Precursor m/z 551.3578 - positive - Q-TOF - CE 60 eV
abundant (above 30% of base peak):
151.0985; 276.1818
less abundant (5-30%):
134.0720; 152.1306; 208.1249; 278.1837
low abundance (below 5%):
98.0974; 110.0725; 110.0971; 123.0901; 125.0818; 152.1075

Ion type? [2M+H]+
Anyone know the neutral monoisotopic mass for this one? 275.1746
Predicted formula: C14H21N5O
What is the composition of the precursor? C28H43N10O2+
What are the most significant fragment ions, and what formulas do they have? 276.1818 C14H22N5O+, 152.1306 C9H16N2+, 151.0985 C7H11N4+, 134.0720 C7H8N3+, 110.0971 C7H12N+
Chemical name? 1-{3,7-dimethyl-5H,6H,7H,8H-[1,2,4]triazolo[4,3-a]pyrazine-6-carbonyl}-5-methyl-1,2,3,6-tetrahydropyridine
Please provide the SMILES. CC1=CCCN(C(=O)C2Cn3c(C)nnc3CN2C)C1
